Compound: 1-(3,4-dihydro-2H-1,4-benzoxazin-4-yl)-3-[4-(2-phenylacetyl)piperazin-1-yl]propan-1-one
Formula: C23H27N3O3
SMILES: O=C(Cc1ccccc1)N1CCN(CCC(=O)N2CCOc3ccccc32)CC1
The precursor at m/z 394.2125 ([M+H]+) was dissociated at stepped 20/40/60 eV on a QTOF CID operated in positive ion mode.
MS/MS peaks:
peak_mz | RA [%] | annotation
70.066 | 4 | C4H8N+
91.055 | 24 | C7H7+
99.092 | 39 | C5H11N2+
162.092 | 8 | C10H12NO+
188.107 | 4 | C12H14NO+
217.134 | 100 | C13H17N2O+
394.213 | 52 | C23H28N3O3+
